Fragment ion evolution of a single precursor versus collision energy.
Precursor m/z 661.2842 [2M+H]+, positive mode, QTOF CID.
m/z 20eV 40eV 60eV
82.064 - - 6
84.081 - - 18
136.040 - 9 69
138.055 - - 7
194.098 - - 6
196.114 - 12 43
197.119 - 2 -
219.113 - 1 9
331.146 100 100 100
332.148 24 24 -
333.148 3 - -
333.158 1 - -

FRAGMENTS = 331.146 C18H20FN2O3+, 136.040 C7H6NO2+, 84.081 C5H10N+
FORMULA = C18H19FN2O3
SMILES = Cc1cc(=O)[nH]cc1C(=O)N1CCC(Oc2ccccc2F)CC1
